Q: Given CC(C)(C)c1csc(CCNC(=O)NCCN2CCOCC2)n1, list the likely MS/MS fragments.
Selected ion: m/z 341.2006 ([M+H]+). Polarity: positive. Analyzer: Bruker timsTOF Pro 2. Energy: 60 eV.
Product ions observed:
211.090:10[C10H15N2OS+] 168.085:100[C9H14NS+] 157.098:20[C7H13N2O2+] 156.085:18[C8H14NS+] 155.077:18[C8H13NS+] 153.061:61[C8H11NS+] 152.054:38[C8H10NS+] 141.061:6[C7H11NS+] 140.054:11[C7H10NS+] 138.038:8[C7H8NS+] 114.092:41[C6H12NO+] 113.072:5[C5H9N2O+] 112.023:6[C5H6NS+] 87.056:2[C3H7N2O+] 84.082:3[C5H10N+] 70.067:4[C4H8N+]
